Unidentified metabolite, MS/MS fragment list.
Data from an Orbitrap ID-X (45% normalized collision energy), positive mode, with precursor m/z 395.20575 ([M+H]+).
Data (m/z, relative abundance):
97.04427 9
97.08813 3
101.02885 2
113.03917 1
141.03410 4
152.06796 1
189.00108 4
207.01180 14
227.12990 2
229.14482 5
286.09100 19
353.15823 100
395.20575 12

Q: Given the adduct [M+H]+, what is the neutral mass? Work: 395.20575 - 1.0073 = 394.1985 Da.
Within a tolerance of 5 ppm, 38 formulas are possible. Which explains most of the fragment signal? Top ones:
C22H29ClF2N2 -0.7 ppm, 81%
C20H25F3N4O +1.1 ppm, 87%
C22H31FO3S +1.7 ppm, 81%
C20H33F3S2 +2.3 ppm, 79%
C17H32ClFN4OS +3.9 ppm, 87%
Coverage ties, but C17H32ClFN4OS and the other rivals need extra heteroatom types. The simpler C20H25F3N4O is right (+1.1 ppm; RDBE 9).
Which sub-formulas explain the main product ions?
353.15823 C17H20F3N4O+, loss of propene (C3H6)
229.14482 C13H17N4+, loss of C7H9F3O
Substructure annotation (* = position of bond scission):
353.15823 *n1c(N2CC3CN(C(=O)CCC(F)(F)F)CC3C2)nc2ccccc21
229.14482 *N1CC2CN(c3nc4ccccc4n3*)CC2C1
Verdict: CC(C)n1c(N2CC3CN(C(=O)CCC(F)(F)F)CC3C2)nc2ccccc21 (formula C20H25F3N4O).
